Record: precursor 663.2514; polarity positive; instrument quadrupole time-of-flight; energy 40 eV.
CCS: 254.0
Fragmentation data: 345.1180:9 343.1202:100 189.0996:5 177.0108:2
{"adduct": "[2M+Na]+", "formula": "C15H20N4O2S", "rdbe": "8", "smiles": "COc1nc(C)cc(C)c1CNC(=O)NC(C)c1nccs1"}
